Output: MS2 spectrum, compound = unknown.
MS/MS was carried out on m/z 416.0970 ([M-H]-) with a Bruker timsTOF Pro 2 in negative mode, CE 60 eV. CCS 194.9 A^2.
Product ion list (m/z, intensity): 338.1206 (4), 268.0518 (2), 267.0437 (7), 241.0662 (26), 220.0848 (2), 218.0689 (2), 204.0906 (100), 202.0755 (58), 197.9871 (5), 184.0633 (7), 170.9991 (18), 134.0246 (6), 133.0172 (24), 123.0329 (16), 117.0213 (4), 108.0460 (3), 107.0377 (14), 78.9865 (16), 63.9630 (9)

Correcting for [M-H]-, the parent compound comes out at 416.0970 + 1.0073 = 417.1043 Da.
formula_candidates=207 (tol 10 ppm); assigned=C16H23N3O6S2; error=+3.5 ppm; rdbe=7
Product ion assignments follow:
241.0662 C10H13N2O3S-, loss of C6H9NO3S
133.0172 C7H3NO2-, loss of C9H19N2O4S2
107.0377 C6H5NO-, loss of C10H17N2O5S2
78.9865 CH3O2S-, loss of C15H19N3O4S
63.9630 O2S-, loss of C16H22N3O4S
Structural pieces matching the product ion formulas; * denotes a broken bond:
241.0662 *Nc1cc(S(=O)(=O)N2CCCC2)ccc1O
133.0172 *C(=O)Nc1cc(*)ccc1O
107.0377 *Nc1cc(*)ccc1O
78.9865 *S(C)(=O)=O
Match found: C16H23N3O6S2 / S(=O)(=O)(c1ccc(O)c(NC(=O)C2CCCN2S(C)(=O)=O)c1)N1CCCC1
